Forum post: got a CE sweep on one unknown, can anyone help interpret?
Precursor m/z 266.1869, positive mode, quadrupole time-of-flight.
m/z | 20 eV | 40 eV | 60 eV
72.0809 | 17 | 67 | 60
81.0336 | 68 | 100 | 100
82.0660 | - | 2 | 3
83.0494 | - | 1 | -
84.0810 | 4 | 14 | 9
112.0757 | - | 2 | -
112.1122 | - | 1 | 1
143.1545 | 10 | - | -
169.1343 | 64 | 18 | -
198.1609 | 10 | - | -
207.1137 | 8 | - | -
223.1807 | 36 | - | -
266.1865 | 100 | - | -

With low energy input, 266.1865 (C14H24N3O2+) is the prominent product ion; with high energy input, 81.0336 (C5H5O+) is.
{"adduct": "[M+H]+", "fragments": "169.1343 C9H17N2O+, 84.0810 C5H10N+, 81.0336 C5H5O+, 72.0809 C4H10N+", "formula": "C14H23N3O2", "name": "3-{[ethyl(methyl)amino]methyl}-N-[(furan-2-yl)methyl]pyrrolidine-1-carboxamide", "smiles": "CCN(C)CC1CCN(C(=O)NCc2ccco2)C1"}
